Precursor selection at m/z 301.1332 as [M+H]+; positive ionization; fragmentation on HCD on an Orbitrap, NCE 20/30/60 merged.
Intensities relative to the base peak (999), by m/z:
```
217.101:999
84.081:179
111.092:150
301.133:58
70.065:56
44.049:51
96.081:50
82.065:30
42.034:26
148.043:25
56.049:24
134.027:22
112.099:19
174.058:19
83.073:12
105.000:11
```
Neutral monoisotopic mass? 300.1256. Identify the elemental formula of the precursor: C12H21N4O3S+. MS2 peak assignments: 217.101 C9H17N2O2S+; 111.092 C6H11N2+; 84.081 C5H10N+; 70.065 C4H8N+; 44.049 C2H6N+. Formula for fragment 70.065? C4H8N+. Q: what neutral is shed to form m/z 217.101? C3H4N2O. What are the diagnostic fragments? 84.081 = tetrahydropyridinium (piperidine type). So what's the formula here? C12H20N4O3S. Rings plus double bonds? 5. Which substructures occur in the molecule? tertiary amine, sulfonamide, piperidine. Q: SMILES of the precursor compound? Cc1nnc(CN2CCCC(NS(=O)(=O)C3CC3)C2)o1.
